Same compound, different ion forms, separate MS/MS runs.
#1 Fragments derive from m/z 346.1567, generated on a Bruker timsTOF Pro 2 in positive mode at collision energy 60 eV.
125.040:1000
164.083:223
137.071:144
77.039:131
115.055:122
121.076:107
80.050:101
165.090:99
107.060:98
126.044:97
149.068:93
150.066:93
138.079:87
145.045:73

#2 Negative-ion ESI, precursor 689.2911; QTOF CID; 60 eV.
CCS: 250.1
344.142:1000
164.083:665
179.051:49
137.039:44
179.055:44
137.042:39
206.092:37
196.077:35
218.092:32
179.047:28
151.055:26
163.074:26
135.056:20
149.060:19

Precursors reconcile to 345.1494 from 346.1567 as [M+H]+; 345.1492 from 689.2911 as [2M-H]-.
Molecular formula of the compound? C18H20FN3O3
Q: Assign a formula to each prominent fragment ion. from the [2M-H]- precursor, 344.142 C18H19FN3O3-; 206.092 C10H12N3O2-; 164.083 C8H10N3O-
Molecular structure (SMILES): Cn1nc2c(cc1=O)CN(C(=O)CCCc1ccc(O)c(F)c1)CC2
Give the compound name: 6-[4-(3-fluoro-4-hydroxyphenyl)butanoyl]-2-methyl-2H,3H,5H,6H,7H,8H-pyrido[4,3-c]pyridazin-3-one
